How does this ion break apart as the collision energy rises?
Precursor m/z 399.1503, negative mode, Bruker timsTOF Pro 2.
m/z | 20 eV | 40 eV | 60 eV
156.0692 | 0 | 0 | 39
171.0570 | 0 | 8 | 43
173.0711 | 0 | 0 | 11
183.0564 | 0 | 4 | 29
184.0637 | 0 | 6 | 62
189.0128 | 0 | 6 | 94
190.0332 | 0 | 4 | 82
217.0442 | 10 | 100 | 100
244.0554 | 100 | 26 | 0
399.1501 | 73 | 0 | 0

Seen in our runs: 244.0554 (C12H10N3OS-) tops the low-energy scan, 217.0442 (C11H9N2OS-) tops the high-energy scan.
- Which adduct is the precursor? [M-H]-
- Fragment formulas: 244.0554 C12H10N3OS-; 217.0442 C11H9N2OS-
- Suggest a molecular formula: C20H24N4O3S
- Can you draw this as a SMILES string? CC(CC1CCOC1)NC(=O)Nc1nc(-c2ccc3c(c2)CCC(=O)N3)cs1
